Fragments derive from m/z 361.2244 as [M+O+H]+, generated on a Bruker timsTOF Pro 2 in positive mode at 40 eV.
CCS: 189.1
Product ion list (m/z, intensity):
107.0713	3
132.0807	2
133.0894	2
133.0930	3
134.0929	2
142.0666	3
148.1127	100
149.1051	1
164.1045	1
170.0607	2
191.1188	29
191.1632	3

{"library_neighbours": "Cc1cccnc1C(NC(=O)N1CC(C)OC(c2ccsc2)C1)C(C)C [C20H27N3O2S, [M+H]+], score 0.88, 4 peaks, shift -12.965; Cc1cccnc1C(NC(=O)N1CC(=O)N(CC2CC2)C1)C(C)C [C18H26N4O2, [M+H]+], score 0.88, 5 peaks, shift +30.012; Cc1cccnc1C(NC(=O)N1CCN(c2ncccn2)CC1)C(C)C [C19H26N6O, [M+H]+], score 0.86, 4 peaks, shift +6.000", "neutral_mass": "344.2212", "formula": "C19H28N4O2", "groups": "lactam; urea; pyridine; piperazine", "smiles": "Cc1cccnc1C(NC(=O)N1CC(=O)NC2CCCCC21)C(C)C"}
